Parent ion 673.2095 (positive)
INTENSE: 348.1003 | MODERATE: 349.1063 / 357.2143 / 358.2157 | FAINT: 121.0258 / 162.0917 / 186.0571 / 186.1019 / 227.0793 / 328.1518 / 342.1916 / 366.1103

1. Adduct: [2M+Na]+
2. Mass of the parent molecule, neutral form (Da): 325.1096
3. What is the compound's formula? C14H19N3O4S
4. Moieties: methoxy, sulfonamide, benzene ring
5. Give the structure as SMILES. COc1cc(C(C)C)c(S(=O)(=O)Nc2nnc(C)o2)cc1C
6. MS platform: Bruker timsTOF Pro 2
7. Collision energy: 40 eV
8. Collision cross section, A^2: 261.8
